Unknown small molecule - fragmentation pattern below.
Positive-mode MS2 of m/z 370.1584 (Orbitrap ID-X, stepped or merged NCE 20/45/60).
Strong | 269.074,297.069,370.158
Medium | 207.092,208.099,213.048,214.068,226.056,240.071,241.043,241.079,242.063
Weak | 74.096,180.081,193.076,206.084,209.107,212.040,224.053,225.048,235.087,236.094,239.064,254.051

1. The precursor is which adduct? [M+H]+
2. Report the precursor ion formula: C20H24N3O2S+
3. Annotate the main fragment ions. 297.069 C16H13N2O2S+; 269.074 C15H13N2OS+; 241.079 C14H13N2S+
4. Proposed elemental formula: C20H23N3O2S
5. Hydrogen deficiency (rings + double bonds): 11
6. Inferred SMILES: CCN(CC)C(=O)c1sc2nc(-c3ccco3)c3c(c2c1N)CCCC3
7. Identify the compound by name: 1-amino-N,N-diethyl-5-(furan-2-yl)-6,7,8,9-tetrahydrothieno[2,3-c]isoquinoline-2-carboxamide
